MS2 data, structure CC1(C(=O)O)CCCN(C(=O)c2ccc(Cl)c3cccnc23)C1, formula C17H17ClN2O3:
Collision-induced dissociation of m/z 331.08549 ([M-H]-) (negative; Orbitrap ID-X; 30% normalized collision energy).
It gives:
Mass: 41.99807,44.99772,71.04970,162.01092,206.00067,213.10271,259.09998,287.09503,331.08502
Abund: 22,220,198,999,87,55,49,554,406
ann: CNO-,CHO2-,C4H7O-,C9H5ClN-,-,C13H13N2O-,C15H16ClN2-,C16H16ClN2O-,C17H16ClN2O3-
